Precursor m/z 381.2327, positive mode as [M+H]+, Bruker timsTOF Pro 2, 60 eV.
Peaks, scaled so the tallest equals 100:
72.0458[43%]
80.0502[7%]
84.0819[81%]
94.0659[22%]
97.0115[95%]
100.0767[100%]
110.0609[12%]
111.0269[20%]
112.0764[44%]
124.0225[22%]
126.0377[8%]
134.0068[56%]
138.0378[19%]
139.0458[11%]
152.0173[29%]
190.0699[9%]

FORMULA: C19H32N4O2S
GROUPS: amide, tertiary amine, urea, piperidine, thiophene
SMILES: CCN(CC)C(=O)N1CCCC(C(=O)NCC(c2cccs2)N(C)C)C1
